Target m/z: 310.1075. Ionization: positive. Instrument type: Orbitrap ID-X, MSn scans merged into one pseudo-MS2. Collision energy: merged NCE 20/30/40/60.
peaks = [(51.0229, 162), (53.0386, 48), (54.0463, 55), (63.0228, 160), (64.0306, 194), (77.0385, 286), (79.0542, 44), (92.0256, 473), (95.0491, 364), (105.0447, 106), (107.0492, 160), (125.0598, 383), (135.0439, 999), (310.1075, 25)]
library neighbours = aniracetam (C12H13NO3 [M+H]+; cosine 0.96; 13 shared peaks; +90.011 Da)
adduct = [M+H-H2O]+
neutral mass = 327.1107
candidate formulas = C18H17NO5 (+0.4 ppm), C11H20ClF2N5S (+3.6 ppm), C19H18FNOS (+4.5 ppm); 25 CHNOPSFCl formulas within 5 ppm
formula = C18H17NO5
diagnostic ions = 135.0439 = methylenedioxybenzyl or methoxybenzoyl, 77.0385 = phenyl
groups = amide, alcohol, methoxy, benzene ring, furan
smiles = COc1cccc(C(=O)NCC(O)c2ccc(-c3ccco3)o2)c1
